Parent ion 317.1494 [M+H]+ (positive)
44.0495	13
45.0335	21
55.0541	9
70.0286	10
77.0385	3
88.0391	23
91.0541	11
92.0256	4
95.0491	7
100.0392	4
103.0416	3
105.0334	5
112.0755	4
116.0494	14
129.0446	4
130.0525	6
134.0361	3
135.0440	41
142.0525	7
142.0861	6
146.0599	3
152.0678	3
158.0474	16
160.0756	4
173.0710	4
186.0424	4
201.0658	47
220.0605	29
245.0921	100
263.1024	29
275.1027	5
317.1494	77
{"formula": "C17H20N2O4", "fragments": "263.1024 C13H15N2O4+, 245.0921 C13H13N2O3+, 201.0658 C11H9N2O2+", "smiles": "COc1ccccc1-c1cc(C(=O)N2CCOCCC2C)no1", "instrument": "Orbitrap ID-X, MSn scans merged into one pseudo-MS2", "collision_energy": "merged NCE 15/20/30/40/60"}
